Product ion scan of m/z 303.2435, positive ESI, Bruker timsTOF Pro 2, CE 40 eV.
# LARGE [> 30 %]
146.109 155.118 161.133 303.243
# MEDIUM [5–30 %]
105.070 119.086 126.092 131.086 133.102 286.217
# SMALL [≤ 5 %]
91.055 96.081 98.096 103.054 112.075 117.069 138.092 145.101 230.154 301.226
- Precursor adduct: [M+H]+
- From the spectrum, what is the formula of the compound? C19H30N2O
- Which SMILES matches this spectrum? N1(CCc2ccc(C(C)(C)C)cc2)CCCC(CC(N)=O)C1
- Compound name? 2-{1-[2-(4-tert-butylphenyl)ethyl]piperidin-3-yl}acetamide
